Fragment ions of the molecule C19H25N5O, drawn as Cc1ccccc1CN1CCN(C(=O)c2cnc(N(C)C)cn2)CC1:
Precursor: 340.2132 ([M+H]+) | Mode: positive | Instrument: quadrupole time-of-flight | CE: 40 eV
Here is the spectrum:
peak_mz, Relative intensity
77.039, 4
79.055, 5
80.037, 8
95.061, 71
103.055, 6
105.070, 100
122.072, 28
150.067, 73
CCS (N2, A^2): 189.4
